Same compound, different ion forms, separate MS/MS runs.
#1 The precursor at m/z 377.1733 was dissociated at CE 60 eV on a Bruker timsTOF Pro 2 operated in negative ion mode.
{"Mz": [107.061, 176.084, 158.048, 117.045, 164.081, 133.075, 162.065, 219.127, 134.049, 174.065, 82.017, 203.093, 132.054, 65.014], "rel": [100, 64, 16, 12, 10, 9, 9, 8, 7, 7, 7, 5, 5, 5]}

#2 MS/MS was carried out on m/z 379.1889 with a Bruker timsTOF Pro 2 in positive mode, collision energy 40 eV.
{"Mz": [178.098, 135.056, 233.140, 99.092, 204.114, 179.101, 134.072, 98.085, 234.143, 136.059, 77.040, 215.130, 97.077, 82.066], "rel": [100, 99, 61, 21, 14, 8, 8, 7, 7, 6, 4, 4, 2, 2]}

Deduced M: 378.1806 from 377.1733 as [M-H]-; 378.1816 from 379.1889 as [M+H]+.
Question: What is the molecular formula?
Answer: C20H22N6O2
Question: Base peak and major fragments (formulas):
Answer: from the [M-H]- precursor, 176.084 C9H10N3O-; 164.081 C8H10N3O-; 133.075 C8H9N2-; 117.045 C7H5N2-; 107.061 C6H7N2-
Question: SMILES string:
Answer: n1[nH]c(C2CC2)cc1C(=O)N1CCN(Cc2nc(-c3ccccc3)no2)CC1
